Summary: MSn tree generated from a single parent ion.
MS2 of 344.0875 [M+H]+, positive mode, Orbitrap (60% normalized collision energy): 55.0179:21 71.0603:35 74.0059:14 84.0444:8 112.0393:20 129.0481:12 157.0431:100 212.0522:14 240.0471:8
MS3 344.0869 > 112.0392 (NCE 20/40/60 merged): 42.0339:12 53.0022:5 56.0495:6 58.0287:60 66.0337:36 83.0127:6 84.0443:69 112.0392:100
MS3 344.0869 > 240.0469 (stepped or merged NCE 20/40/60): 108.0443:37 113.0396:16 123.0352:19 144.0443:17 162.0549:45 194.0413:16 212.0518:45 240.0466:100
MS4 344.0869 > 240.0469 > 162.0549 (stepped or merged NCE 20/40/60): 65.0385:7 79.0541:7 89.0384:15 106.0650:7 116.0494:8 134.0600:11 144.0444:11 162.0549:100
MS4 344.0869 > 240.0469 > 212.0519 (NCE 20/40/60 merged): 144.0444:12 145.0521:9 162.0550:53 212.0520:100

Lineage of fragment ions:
C14H16F2N3O3S+ -(C9H10F2N2OS)-> C5H6NO2+
C14H16F2N3O3S+ -(C3H8N2S)-> C11H8F2NO3+ -(C2F2O)-> C9H8NO2+
C14H16F2N3O3S+ -(C3H8N2S)-> C11H8F2NO3+ -(CO)-> C10H8F2NO2+
Deduce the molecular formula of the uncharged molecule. C14H15F2N3O3S
Compound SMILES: C1(CC(=O)Nc2ccc(OC(F)F)cc2)SC(=NC)N(C)C1=O
